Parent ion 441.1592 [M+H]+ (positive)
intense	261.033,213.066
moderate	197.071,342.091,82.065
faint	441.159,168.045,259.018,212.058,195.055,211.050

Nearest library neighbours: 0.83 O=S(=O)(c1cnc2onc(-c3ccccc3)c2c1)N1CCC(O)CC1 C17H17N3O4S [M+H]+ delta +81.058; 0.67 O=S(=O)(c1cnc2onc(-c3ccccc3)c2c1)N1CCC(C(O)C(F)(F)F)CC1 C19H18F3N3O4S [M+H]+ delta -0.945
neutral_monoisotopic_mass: 440.1518
Assigned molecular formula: C22H24N4O4S
What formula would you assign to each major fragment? 342.091 C17H16N3O3S+, 261.033 C12H9N2O3S+, 197.071 C12H9N2O+, 82.065 C5H8N+
Q: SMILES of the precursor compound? O=C1CCCCN1C1CCN(S(=O)(=O)c2cnc3onc(-c4ccccc4)c3c2)CC1
MS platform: Orbitrap ID-X
Energy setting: NCE 30%
